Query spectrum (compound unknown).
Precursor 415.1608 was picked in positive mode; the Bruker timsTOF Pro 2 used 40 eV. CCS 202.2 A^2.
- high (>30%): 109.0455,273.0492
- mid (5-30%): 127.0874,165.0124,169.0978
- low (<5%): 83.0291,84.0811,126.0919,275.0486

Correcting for [M+H]+, the parent compound comes out at 415.1608 - 1.0073 = 414.1535 Da.
formula_candidates=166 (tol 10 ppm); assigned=C21H23FN4O2S; error=+2.3 ppm; rdbe=12
Working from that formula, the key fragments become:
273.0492 C14H10FN2OS+, loss of C7H14N2O
169.0978 C8H13N2O2+, loss of C13H11FN2S
127.0874 C6H11N2O+, loss of C15H13FN2OS
109.0455 C7H6F+, loss of C14H18N4O2S; fluorobenzyl
84.0811 C5H10N+, loss of C16H14FN3O2S; tetrahydropyridinium (piperidine type)
Give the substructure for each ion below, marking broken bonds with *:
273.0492 *C(=O)c1cc2c(C)nn(Cc3ccc(F)cc3)c2s1
169.0978 *C(=O)N1CCCC(NC(C)=O)C1
109.0455 *Cc1ccc(F)cc1
84.0811 *C1CCCN(*)C1
Identification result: N-(1-{1-[(4-fluorophenyl)methyl]-3-methyl-1H-thieno[2,3-c]pyrazole-5-carbonyl}piperidin-3-yl)acetamide (C21H23FN4O2S) with SMILES CC(=O)NC1CCCN(C(=O)c2cc3c(C)nn(Cc4ccc(F)cc4)c3s2)C1.
